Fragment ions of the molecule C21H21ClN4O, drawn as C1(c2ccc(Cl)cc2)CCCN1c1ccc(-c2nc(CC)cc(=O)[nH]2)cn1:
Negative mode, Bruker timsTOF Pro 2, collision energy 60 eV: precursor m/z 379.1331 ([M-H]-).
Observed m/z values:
m/z: 185.0587 Int.: 7
m/z: 199.0749 Int.: 18
m/z: 200.0808 Int.: 30
m/z: 212.0703 Int.: 9
m/z: 213.0787 Int.: 18
m/z: 215.0945 Int.: 7
m/z: 224.0712 Int.: 39
m/z: 226.0943 Int.: 15
m/z: 227.0948 Int.: 52
m/z: 238.0898 Int.: 9
m/z: 239.0952 Int.: 100
m/z: 253.1093 Int.: 23
